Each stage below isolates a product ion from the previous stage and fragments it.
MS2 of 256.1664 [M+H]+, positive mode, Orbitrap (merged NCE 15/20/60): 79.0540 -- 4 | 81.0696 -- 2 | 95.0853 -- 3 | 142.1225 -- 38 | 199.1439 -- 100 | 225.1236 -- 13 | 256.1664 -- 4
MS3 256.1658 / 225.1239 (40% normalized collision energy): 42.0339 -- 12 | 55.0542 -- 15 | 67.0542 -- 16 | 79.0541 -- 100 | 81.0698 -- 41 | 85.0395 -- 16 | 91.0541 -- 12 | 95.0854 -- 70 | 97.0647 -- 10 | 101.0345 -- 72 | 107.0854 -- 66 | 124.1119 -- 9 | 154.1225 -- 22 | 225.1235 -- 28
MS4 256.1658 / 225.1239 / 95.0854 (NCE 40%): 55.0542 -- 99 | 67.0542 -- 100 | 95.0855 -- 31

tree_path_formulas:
C12H22N3O3+, minus CH5N gives C11H17N2O3+, minus C4H6N2O3 gives C7H11+
Question: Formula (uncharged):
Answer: C12H21N3O3
Question: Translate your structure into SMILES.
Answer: CNC(=O)NCC(=O)N1CCC2(CCOCC2)C1
